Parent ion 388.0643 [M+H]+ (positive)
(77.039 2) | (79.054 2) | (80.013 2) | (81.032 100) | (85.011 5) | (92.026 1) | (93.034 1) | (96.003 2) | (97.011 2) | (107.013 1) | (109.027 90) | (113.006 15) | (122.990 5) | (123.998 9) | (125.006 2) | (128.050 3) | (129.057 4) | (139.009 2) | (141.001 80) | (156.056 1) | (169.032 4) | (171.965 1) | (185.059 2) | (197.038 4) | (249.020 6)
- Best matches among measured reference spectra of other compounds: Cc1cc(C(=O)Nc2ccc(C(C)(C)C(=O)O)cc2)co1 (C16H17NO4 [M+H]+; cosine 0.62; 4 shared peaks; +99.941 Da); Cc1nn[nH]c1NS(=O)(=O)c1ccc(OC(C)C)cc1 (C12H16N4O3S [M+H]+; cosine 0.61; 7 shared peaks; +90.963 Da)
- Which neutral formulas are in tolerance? C12H9ClF3N9O (-0.1 ppm), C14H17N3O6S2 (+3.0 ppm), C17H17ClF2NO3P (-8.4 ppm), C16H11FN5O4P (+9.7 ppm); 180 CHNOPSFCl formulas within 10 ppm
- Which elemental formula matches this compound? C14H17N3O6S2
- Canonical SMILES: S(=O)(=O)(CC)c1ccc(S(=O)(=O)Nc2cc(C(=O)OCC)n[nH]2)cc1
- Which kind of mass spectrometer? Bruker timsTOF Pro 2
- CE: 60 eV
- CCS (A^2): 197.6
